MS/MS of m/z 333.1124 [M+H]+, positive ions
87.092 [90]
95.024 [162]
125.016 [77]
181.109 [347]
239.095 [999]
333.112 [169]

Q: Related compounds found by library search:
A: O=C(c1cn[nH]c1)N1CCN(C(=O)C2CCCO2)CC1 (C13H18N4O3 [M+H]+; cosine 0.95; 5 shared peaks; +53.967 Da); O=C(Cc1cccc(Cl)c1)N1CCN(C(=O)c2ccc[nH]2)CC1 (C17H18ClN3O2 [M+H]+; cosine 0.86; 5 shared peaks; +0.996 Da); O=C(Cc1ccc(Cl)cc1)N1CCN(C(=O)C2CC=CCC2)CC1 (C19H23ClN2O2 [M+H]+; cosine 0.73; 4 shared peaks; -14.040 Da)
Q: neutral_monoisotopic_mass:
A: 332.1040
Q: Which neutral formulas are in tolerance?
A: C19H18F2OS (+1.4 ppm), C16H17ClN4O2 (+3.4 ppm), C12H22ClFO7 (+4.0 ppm), C16H16F4O3 (+4.7 ppm); 81 CHNOPSFCl formulas within 10 ppm
Q: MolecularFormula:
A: C16H17ClN4O2
Q: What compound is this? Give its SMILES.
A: O=C(Cc1ccccc1Cl)N1CCN(C(=O)c2cn[nH]c2)CC1
Q: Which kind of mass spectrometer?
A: Bruker timsTOF Pro 2
Q: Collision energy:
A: 20 eV
